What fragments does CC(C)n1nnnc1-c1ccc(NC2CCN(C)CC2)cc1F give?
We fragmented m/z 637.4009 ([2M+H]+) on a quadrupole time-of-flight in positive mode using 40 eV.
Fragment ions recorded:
mz 319.2045 intensity 100, mz 277.1579 intensity 47, mz 98.0967 intensity 34, mz 234.1408 intensity 16, mz 276.1872 intensity 7
Ion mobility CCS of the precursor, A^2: 254.4
